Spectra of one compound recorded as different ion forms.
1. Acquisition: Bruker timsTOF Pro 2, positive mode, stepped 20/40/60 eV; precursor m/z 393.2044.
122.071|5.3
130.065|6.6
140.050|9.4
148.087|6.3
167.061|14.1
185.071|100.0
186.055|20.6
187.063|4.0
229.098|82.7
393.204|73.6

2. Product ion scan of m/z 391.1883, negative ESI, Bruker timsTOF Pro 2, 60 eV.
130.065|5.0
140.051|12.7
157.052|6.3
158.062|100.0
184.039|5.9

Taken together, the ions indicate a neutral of 392.1971 from 393.2044 as [M+H]+, 392.1956 from 391.1883 as [M-H]-.
formula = C21H24N6O2
fragments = from the [M+H]+ precursor, 229.098 C13H13N2O2+; 186.055 C11H8NO2+; 185.071 C11H9N2O+; 167.061 C11H7N2+; 140.050 C10H6N+
smiles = Cc1c(C(=O)NCCN2CCN(c3ncccn3)CC2)c(O)nc2ccccc12
name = 2-hydroxy-4-methyl-N-{2-[4-(pyrimidin-2-yl)piperazin-1-yl]ethyl}quinoline-3-carboxamide
